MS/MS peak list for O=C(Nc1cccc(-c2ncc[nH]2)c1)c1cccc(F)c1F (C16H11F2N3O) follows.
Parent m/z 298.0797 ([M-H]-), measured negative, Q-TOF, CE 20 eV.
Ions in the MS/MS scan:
298.081  17 = C16H10F2N3O-
184.051  100 = C10H6N3O-
113.021  14 = C6H3F2-
CCS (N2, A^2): 169.1
